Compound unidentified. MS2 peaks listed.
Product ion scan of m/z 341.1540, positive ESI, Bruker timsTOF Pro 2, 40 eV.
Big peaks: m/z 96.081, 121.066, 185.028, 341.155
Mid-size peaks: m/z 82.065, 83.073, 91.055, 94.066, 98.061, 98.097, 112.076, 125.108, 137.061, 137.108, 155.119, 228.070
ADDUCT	[M+H]+
FORMULA	C16H24N2O4S
NAME	4-(4-methoxy-2-methylbenzenesulfonyl)-6-methyl-octahydro-2H-pyrido[4,3-b][1,4]oxazine
SMILES	C1CN(C)CC2C1OCCN2S(=O)(=O)c1ccc(OC)cc1C
